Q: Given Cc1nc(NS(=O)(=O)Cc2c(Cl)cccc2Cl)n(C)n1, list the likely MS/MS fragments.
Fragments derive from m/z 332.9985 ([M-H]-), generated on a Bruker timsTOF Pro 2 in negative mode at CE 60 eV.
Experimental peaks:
strong (>30%): 109.052 [C4H5N4-] 110.060
medium (5-30%): 66.010 82.041 [C3H4N3-] 95.036 [C3H3N4-]
weak (<5%): 81.033 81.045 [C4H5N2-]
Ion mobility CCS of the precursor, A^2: 169.1
